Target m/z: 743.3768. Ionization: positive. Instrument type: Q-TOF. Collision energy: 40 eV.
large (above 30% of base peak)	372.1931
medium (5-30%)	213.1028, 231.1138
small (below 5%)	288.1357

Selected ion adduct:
[2M+H]+
What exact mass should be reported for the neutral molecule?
371.1845
Which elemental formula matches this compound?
C20H25N3O4
Fragmentation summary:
372.1931 C20H26N3O4+; 213.1028 C13H13N2O+
Structure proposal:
C1COCCC1N(CC(=O)O)C(=O)c1cccc(Cn2nc(C)cc2C)c1
